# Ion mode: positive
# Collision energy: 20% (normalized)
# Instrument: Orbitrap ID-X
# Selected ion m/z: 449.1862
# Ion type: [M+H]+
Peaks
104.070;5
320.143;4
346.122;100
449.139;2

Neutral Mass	448.1780
Candidate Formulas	C18H26F6N2O4 (-1.7 ppm), C21H28N4O5S (+2.0 ppm), C16H34FN2O7PS (-4.3 ppm), C14H22F6N8O2 (+4.3 ppm); 104 CHNOPSFCl formulas within 5 ppm
Formula	C21H28N4O5S
Name	ETHYL N-({1-[4-METHYL-5-(4-METHYLPHENYL)-1,1-DIOXIDO-3-ISOTHIAZOLYL]-4-PIPERIDINYL}CARBAMOYL)GLYCINATE
Smiles	CCOC(=O)CNC(=O)NC1CCN(C2=NS(=O)(=O)C(c3ccc(C)cc3)=C2C)CC1
